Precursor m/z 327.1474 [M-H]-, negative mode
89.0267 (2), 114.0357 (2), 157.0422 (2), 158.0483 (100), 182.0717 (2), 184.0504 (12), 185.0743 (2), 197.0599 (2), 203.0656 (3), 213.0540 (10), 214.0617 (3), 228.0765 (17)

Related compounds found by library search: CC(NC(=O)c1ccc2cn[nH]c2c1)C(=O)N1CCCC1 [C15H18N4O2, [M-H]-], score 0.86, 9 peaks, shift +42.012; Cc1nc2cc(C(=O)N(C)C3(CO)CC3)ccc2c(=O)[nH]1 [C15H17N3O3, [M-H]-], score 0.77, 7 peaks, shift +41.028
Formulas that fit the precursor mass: C17H20N4O3 (+3.5 ppm), C12H26FN2O5P (-5.1 ppm), C9H24N6O5S (+5.4 ppm); 42 CHNOPSFCl formulas within 10 ppm
Assigned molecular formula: C17H20N4O3
What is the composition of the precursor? C17H19N4O3-
Determine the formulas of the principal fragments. 158.0483 C9H6N2O-
Rings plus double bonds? 10
Give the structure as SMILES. N1(CC(C)NC(=O)c2ccc3c(=O)[nH]c(C)nc3c2)CCCC1=O
Assigned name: 2-methyl-4-oxo-N-[1-(2-oxopyrrolidin-1-yl)propan-2-yl]-3,4-dihydroquinazoline-7-carboxamide
Which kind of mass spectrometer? Bruker timsTOF Pro 2
CE: 60 eV
CCS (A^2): 189.4
